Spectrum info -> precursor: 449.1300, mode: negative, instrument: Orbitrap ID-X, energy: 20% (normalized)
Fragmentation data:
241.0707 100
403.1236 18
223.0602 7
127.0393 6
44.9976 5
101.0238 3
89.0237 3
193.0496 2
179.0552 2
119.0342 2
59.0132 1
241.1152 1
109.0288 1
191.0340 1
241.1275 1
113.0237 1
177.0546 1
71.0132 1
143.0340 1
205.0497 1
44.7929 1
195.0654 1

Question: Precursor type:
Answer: [M+HCOO]-
Question: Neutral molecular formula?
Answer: C17H24O11
Question: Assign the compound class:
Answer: Prenol lipids / Terpene glycosides
Question: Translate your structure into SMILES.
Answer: COC(=O)C1=COC(OC2OC(CO)C(O)C(O)C2O)C2C1C=CC2(O)CO
Question: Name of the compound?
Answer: Gardenoside
Question: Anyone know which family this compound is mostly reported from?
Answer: Rubiaceae
